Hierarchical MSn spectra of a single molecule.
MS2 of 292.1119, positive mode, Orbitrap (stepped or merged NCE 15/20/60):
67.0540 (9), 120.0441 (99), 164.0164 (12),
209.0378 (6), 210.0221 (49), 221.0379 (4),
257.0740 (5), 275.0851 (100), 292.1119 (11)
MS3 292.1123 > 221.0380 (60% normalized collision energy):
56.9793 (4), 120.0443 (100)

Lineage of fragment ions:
C14H18N3O2S+ -(C4H9N)-> C10H9N2O2S+
- Adduct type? [M+H]+
- Elemental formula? C14H17N3O2S
- Annotated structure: Cc1ccc(-c2nc(C(=O)NCC(N)C3CC3)cs2)o1
